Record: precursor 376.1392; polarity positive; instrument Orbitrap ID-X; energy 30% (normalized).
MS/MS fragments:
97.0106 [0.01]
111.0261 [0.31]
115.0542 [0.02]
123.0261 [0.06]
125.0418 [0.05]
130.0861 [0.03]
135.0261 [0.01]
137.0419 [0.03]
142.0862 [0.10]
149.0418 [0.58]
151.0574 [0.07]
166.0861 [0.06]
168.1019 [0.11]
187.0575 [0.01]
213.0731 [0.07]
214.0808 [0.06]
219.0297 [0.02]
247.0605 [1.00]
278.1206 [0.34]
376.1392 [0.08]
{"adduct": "[M+H]+", "formula": "C20H25NO2S2", "class": "Piperidines / Piperidinecarboxylic acids and derivatives", "smiles": "Cc1ccsc1C(=CCCN1CCCC(C(=O)O)C1)c1sccc1C", "name": "tiagabine"}
